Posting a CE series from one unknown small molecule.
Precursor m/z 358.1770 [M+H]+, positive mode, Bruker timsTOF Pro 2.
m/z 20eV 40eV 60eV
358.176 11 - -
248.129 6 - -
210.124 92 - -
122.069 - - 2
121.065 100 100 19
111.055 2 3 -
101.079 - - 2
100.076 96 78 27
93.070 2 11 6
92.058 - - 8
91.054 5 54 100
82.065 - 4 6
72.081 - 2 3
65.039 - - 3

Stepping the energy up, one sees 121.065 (C8H9O+) lose its lead to 91.054 (C7H7+).
{"fragments": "210.124 C10H16N3O2+; 121.065 C8H9O+; 100.076 C5H10NO+; 93.070 C7H9+; 91.054 C7H7+", "formula": "C19H23N3O4", "name": "1-[(2R,3S)-3-(3-cyclopropyl-1,2,4-oxadiazol-5-yl)-2-methylmorpholin-4-yl]-2-(2-methoxyphenyl)ethan-1-one", "smiles": "COc1ccccc1CC(=O)N1CCOC(C)C1c1nc(C2CC2)no1"}
